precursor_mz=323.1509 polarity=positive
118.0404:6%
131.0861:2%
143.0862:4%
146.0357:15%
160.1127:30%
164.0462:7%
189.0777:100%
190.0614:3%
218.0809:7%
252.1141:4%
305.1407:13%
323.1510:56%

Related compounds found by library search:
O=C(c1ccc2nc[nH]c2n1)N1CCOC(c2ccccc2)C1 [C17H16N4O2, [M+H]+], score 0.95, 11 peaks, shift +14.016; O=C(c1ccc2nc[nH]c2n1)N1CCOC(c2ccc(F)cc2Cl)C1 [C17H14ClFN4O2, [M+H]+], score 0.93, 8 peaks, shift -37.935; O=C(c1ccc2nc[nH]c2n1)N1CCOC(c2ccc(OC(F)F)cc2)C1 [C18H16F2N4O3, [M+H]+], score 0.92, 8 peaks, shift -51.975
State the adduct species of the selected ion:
[M+H]+
Which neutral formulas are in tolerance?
C15H19FN4O3 (-1.5 ppm), C18H18N4O2 (+2.0 ppm), C12H20F2N4O4 (-5.1 ppm), C13H24FN2O4P (-6.7 ppm); 39 CHNOPSFCl formulas within 10 ppm
Predicted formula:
C18H18N4O2
What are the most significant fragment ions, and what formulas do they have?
189.0777 C9H9N4O+, 160.1127 C11H14N+, 146.0357 C7H4N3O+
SMILES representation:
Cc1ccccc1C1CN(C(=O)c2ccc3nc[nH]c3n2)CCO1
MS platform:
Bruker timsTOF Pro 2
Collision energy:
20 eV
Collision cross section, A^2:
179.5
